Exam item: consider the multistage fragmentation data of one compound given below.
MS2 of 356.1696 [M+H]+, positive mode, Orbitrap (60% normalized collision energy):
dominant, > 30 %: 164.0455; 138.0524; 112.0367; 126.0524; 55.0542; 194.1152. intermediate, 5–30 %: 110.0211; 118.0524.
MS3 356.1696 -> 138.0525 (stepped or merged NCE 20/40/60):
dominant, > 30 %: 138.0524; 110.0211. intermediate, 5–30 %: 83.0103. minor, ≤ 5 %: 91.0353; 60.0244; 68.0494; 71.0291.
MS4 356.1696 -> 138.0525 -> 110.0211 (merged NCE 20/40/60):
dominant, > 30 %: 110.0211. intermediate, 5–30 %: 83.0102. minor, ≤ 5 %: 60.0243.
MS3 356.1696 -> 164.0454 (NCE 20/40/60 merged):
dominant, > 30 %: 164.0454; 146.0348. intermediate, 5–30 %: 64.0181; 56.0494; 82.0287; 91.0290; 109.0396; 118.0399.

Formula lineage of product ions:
C16H21F3N5O+ -(C11H14N4O)-> C5H7F3N+ -(C2H4)-> C3H3F3N+
Q: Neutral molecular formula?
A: C16H20F3N5O
Q: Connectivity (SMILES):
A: CC(NC(=O)c1cc2ncccn2n1)C1CCN(CC(F)(F)F)CC1
